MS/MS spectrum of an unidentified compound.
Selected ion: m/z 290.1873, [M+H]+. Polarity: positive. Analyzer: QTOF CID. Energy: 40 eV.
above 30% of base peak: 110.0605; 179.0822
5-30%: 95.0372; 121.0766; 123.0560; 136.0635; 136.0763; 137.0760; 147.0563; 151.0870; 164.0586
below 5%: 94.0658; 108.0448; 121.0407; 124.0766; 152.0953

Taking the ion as [M+H]+, the neutral mass is 290.1873 - 1.0073 = 289.1800 Da.
For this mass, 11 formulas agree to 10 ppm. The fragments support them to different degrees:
C9H23N9S +1.1 ppm, 52%
C16H23N3O2 +3.4 ppm, 92%
C11H24ClN7 +6.4 ppm, 74%
m/z 124.0766 -> C7H10NO+ (from C16H23N3O2); no match within C11H24ClN7.
Best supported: C16H23N3O2, mass error +3.4 ppm, RDBE 7.
The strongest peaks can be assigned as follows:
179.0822 C9H11N2O2+, loss of C7H13N
164.0586 C8H8N2O2+, loss of C8H16N
151.0870 C8H11N2O+, loss of C8H13NO
147.0563 C8H7N2O+, loss of C8H17NO
136.0763 C8H10NO+, loss of C8H14N2O
123.0560 C6H7N2O+, loss of C10H17NO
121.0766 C7H9N2+, loss of C9H15NO2
110.0605 C6H8NO+, loss of C10H16N2O
95.0372 C5H5NO+, loss of C11H19N2O
Substructures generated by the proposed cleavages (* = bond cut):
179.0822 *C(=O)NC(C)c1ccncc1OC
151.0870 *NC(C)c1ccncc1OC
147.0563 *C(=O)NC(C)c1ccncc1*
136.0763 *C(C)c1ccncc1OC
Structure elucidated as COc1cnccc1C(C)NC(=O)NCC1(C2CC2)CC1; its formula is C16H23N3O2.
